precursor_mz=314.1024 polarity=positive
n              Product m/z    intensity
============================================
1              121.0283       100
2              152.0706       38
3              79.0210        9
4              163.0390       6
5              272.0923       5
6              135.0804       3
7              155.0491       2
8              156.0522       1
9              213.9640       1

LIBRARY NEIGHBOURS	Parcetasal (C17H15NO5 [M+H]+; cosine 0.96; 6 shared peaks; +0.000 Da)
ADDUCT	[M+H]+
NEUTRAL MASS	313.0950
CANDIDATE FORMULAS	C13H11F4N5 (+0.2 ppm), C17H15NO5 (+0.3 ppm), C10H15N7O3S (-1.9 ppm), C10H18ClF2N5S (+3.7 ppm); 23 CHNOPSFCl formulas within 5 ppm
FORMULA	C17H15NO5
FRAGMENTS	272.0923 C15H14NO4+, 163.0390 C9H7O3+, 152.0706 C8H10NO2+, 121.0283 C7H5O2+
CLASS	Phenylpropanoids and polyketides / Depsides and depsidones
SMILES	CC(=O)Nc1ccc(OC(=O)c2ccccc2OC(C)=O)cc1
NAME	Benorilate
INSTRUMENT	Orbitrap ID-X
COLLISION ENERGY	NCE 20%
